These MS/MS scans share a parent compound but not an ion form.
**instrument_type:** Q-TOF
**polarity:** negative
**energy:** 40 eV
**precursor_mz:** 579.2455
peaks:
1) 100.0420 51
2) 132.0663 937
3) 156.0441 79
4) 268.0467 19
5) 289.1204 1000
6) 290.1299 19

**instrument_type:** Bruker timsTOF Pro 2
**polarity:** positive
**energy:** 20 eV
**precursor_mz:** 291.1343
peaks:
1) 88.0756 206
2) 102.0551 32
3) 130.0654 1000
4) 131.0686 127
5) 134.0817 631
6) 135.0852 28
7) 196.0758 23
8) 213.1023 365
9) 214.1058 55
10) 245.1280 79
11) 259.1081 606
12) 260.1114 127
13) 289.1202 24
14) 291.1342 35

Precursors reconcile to 290.1264 from 579.2455 as [2M-H]-, 290.1270 from 291.1343 as [M+H]+.
Question: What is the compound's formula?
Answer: C15H18N2O4
Question: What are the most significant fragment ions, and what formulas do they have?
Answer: from the [M+H]+ precursor, 259.1081 C14H15N2O3+; 213.1023 C13H13N2O+; 134.0817 C5H12NO3+; 130.0654 C9H8N+; 88.0756 C4H10NO+
Question: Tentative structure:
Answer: C(CC(NC(=O)Cc1c[nH]c2ccccc12)C(=O)O)OC
